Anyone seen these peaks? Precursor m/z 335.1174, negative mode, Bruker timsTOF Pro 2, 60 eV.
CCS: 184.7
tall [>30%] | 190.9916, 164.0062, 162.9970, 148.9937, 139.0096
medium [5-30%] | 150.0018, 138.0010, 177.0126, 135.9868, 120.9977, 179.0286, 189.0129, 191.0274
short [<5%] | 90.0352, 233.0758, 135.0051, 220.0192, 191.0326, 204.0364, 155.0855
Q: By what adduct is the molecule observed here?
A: [M-H]-
Q: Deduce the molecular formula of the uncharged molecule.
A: C15H20N4O3S
Q: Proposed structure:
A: CCCCC(NC(N)=O)C(=O)Nc1nc2c(OC)cccc2s1
Q: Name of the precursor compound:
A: 2-(carbamoylamino)-N-(4-methoxy-1,3-benzothiazol-2-yl)hexanamide
